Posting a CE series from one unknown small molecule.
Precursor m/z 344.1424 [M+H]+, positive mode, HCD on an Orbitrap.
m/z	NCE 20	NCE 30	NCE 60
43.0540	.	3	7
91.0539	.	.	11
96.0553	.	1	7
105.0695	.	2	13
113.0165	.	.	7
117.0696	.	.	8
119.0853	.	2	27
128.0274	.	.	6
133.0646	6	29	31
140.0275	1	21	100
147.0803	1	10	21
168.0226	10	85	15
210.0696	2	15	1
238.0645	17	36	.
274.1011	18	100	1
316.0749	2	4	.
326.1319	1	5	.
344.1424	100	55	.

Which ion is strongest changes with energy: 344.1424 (C18H22N3O2S+) at the low end, 140.0275 (C5H6N3S+) at the high end.
Fragments	274.1011 C14H16N3OS+; 238.0645 C10H12N3O2S+; 210.0696 C9H12N3OS+; 168.0226 C6H6N3OS+; 147.0803 C10H11O+; 140.0275 C5H6N3S+; 133.0646 C9H9O+; 119.0853 C9H11+
Formula	C18H21N3O2S
Smiles	Cc1ccc(C(=O)CSc2ccc(NC(=O)C(C)C)nn2)c(C)c1
